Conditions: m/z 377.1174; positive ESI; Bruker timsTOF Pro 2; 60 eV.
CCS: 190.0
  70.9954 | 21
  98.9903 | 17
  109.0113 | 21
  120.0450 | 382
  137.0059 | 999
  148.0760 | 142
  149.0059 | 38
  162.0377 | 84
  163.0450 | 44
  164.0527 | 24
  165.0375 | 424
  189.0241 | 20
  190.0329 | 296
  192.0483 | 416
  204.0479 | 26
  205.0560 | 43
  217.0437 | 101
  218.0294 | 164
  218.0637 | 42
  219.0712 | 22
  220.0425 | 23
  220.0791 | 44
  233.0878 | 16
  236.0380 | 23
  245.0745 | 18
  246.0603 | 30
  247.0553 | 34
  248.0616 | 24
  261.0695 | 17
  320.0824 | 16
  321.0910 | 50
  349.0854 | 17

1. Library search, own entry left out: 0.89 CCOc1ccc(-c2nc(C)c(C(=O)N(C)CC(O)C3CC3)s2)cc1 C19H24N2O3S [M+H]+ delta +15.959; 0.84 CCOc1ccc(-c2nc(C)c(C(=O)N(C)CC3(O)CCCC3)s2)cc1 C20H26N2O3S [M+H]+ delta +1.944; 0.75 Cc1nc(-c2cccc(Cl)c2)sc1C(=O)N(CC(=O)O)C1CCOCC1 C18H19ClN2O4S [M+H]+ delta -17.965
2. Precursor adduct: [M+H]+
3. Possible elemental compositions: C18H20N2O5S (+2.2 ppm), C20H17N4O2P (+3.2 ppm), C20H21ClO5 (+6.3 ppm), C12H20ClF3N4O4 (-6.4 ppm), C16H19F3N2O3S (+8.7 ppm); 135 CHNOPSFCl formulas within 10 ppm
4. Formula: C18H20N2O5S
5. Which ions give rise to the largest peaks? 321.0910 C15H17N2O4S+; 220.0791 C12H14NOS+; 218.0294 C11H8NO2S+; 217.0437 C11H9N2OS+; 192.0483 C10H10NOS+; 190.0329 C10H8NOS+; 163.0450 C9H9NS+; 162.0377 C9H8NS+
6. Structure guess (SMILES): CCOc1ccc(-c2nc(C)c(C(=O)N3CCOC(C(=O)O)C3)s2)cc1
